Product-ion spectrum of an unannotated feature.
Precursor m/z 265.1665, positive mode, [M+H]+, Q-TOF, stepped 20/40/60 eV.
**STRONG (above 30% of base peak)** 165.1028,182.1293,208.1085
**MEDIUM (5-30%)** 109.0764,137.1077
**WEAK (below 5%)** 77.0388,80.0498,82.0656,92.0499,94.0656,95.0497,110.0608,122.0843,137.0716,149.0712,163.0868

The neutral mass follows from [M+H]+ as 265.1665 - 1.0073 = 264.1592 Da.
Considering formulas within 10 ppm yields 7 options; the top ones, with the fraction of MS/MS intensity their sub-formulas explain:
C10H21FN4O3 -2.1 ppm, 1%
C13H20N4O2 +2.3 ppm, 99%
C11H25N2O3P -4.0 ppm, 3%
C8H21ClN8 +5.5 ppm, 44%
Looks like C13H20N4O2 is the answer: fragments fit, +2.3 ppm, RDBE 6.
Reading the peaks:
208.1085 C10H14N3O2+, loss of C3H7N
182.1293 C9H16N3O+, loss of C4H5NO
165.1028 C9H13N2O+, loss of C4H8N2O
149.0712 C8H9N2O+, loss of C5H12N2O
137.1077 C8H13N2+, loss of C5H8N2O2
109.0764 C6H9N2+, loss of C7H12N2O2
Structural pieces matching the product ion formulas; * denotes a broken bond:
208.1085 *C(=O)NCc1c(CC)c(CC)n[nH]c1=O
182.1293 *NCc1c(CC)c(CC)n[nH]c1=O
165.1028 *Cc1c(CC)c(CC)n[nH]c1=O
149.0712 *c1c(CC)c(CC)n[nH]c1=O
Output: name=1-[(5,6-diethyl-3-oxo-2,3-dihydropyridazin-4-yl)methyl]-3-(prop-2-en-1-yl)urea; formula=C13H20N4O2; smiles=C=CCNC(=O)NCc1c(CC)c(CC)n[nH]c1=O
